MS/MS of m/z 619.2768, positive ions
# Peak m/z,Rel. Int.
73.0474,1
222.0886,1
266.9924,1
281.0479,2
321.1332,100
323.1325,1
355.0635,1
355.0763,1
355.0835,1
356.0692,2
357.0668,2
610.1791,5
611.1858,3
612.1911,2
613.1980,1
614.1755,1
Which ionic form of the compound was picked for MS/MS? [2M+Na]+
Formula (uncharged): C16H18N4O2
Structural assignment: o1c(CN2CCOC(c3nncn3C)C2)cc2ccccc12
Instrument: Bruker timsTOF Pro 2
CE: stepped 20/40/60 eV
CCS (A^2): 229.4
